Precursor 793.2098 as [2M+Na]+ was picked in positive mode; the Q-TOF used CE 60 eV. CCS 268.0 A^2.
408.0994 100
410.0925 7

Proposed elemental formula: C19H19N3O4S
Q: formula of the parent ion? C38H38N6NaO8S2+
Determine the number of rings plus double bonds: 12
